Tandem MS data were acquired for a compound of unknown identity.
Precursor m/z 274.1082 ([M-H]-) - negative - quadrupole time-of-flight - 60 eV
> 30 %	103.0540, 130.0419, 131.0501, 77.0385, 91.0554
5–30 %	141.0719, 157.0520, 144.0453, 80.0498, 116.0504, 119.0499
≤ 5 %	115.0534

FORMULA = C15H17NO4
SMILES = O=C(O)CC1CN(C(=O)C2Cc3ccccc32)CCO1
NAME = 2-(4-{bicyclo[4.2.0]octa-1,3,5-triene-7-carbonyl}morpholin-2-yl)acetic acid
